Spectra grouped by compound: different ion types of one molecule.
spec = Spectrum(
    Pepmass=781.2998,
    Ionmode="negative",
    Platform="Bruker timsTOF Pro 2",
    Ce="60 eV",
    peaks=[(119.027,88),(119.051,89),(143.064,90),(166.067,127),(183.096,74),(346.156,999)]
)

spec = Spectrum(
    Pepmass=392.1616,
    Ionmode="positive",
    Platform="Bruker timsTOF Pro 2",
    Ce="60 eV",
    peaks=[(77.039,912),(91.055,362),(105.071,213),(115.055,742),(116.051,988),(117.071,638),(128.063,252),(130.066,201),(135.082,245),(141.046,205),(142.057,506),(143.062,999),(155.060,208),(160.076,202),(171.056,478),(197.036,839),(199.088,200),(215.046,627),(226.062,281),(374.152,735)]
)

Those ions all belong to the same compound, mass 391.1535 from 781.2998 as [2M-H]-, 391.1543 from 392.1616 as [M+H]+.
{"formula": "C22H21N3O4", "fragments": "from the [M+H]+ precursor, 374.152 C22H20N3O3+, 197.036 C11H5N2O2+, 143.062 C9H7N2+, 115.055 C9H7+, 77.039 C6H5+", "name": "5-(2-methyl-2-phenylmorpholine-4-carbonyl)-1-phenyl-1H-pyrazole-3-carboxylic acid", "smiles": "CC1(c2ccccc2)CN(C(=O)c2cc(C(=O)O)nn2-c2ccccc2)CCO1"}
